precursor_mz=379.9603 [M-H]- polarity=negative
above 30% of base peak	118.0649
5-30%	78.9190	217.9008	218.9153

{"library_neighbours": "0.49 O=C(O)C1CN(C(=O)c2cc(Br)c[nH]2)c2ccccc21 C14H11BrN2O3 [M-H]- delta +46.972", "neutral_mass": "380.9670", "formula": "C15H12BrNO4S", "diagnostic_ions": "78.9190 = bromide", "smiles": "O=C(O)c1cc(S(=O)(=O)N2CCc3ccccc32)ccc1Br", "instrument": "Bruker timsTOF Pro 2", "collision_energy": "40 eV", "ccs": "173.5"}
